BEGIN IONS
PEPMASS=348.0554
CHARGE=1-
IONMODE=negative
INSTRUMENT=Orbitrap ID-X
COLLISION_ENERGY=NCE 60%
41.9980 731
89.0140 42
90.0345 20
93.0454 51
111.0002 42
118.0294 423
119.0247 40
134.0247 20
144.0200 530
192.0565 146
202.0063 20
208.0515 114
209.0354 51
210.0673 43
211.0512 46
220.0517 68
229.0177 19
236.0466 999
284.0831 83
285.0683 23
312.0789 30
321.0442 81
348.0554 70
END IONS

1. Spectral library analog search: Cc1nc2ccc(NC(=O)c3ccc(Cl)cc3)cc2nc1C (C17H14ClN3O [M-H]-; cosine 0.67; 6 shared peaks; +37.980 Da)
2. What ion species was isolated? [M-H]-
3. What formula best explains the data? C19H12ClN3O2
4. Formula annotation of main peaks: 284.0831 C18H10N3O-, 236.0466 C13H6N3O2-, 220.0517 C13H6N3O-, 208.0515 C12H6N3O-, 192.0565 C12H6N3-, 118.0294 C7H4NO-, 93.0454 C5H5N2-, 41.9980 CNO-
5. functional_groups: amide, benzene ring, pyridine, aryl chloride
6. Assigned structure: O=C(Nc1cncc(-c2nc3ccccc3o2)c1)c1cccc(Cl)c1
